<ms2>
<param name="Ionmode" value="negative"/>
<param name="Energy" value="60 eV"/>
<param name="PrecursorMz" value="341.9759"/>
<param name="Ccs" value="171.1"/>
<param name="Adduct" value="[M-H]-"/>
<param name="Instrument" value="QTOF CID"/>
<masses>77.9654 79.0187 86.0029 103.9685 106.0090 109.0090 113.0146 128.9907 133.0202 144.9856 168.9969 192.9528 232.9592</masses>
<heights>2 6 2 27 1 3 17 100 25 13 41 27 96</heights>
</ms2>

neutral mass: 342.9830
formula: C12H7ClFN3O4S
smiles: c1ccc(-c2nnc(NS(=O)(=O)c3ccc(F)c(Cl)c3)o2)o1
